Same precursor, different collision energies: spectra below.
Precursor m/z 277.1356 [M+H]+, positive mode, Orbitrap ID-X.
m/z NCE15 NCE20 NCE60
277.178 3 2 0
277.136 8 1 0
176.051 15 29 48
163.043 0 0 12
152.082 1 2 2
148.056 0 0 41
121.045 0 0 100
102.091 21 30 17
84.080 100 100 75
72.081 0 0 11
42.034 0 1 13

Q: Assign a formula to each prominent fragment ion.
176.051 C10H7FNO+; 163.043 C9H6FNO+; 148.056 C9H7FN+; 102.091 C5H12NO+; 84.080 C5H10N+; 72.081 C4H10N+; 42.034 C2H4N+
From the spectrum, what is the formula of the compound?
C15H17FN2O2
Identify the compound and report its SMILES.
Cc1cc(F)cc2[nH]c(C(=O)NC3(CCO)CC3)cc12
